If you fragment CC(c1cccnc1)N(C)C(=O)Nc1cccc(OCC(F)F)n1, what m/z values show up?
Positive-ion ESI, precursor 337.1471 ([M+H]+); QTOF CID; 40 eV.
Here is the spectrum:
<peaks>
106.066 (100)
201.047 (28)
175.068 (21)
110.048 (7)
78.034 (5)
93.045 (4)
77.039 (4)
181.041 (3)
</peaks>
Collision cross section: 178.5
